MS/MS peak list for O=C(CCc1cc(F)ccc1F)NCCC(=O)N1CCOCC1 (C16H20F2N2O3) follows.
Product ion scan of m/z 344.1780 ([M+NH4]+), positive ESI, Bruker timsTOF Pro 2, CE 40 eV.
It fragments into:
{84.045, 100} = C4H6NO+ / {94.029, 3} = C5H4NO+ / {97.102, 9} / {112.040, 24} / {137.051, 60} / {148.056, 7} = C9H7FN+ / {191.062, 22} / {203.062, 10} / {219.057, 3} / {248.084, 7}
